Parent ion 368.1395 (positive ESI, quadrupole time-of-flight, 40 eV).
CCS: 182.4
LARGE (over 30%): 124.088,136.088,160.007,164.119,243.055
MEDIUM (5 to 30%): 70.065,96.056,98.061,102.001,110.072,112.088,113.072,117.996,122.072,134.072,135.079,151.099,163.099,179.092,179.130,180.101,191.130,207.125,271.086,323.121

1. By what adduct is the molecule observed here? [M+H]+
2. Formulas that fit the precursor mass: C15H21N5O4S (+2.2 ppm), C13H23FN3O6P (+3.7 ppm), C16H22N3O5P (+6.9 ppm), C11H23ClN7O3P (+9.2 ppm); 88 CHNOPSFCl formulas within 10 ppm
3. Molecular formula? C15H21N5O4S
4. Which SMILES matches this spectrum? CCn1nccc1N1CCCC(NS(=O)(=O)c2c(C)noc2C)C1=O
